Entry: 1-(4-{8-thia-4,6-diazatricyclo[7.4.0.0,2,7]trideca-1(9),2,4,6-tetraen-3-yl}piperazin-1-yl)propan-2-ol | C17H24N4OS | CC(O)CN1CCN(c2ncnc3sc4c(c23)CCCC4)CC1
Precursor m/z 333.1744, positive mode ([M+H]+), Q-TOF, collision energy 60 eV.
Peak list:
> 30 % | 204.060 [C10H10N3S+]	232.091 [C12H14N3S+]
5–30 % | 163.034 [C8H7N2S+]	188.031	189.049 [C10H9N2S+]	202.044 [C10H8N3S+]	203.064 [C11H11N2S+]	216.060 [C11H10N3S+]	228.060 [C12H10N3S+]	230.076 [C12H12N3S+]	258.107 [C14H16N3S+]
≤ 5 % | 242.076 [C13H12N3S+]
CCS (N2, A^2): 179.9
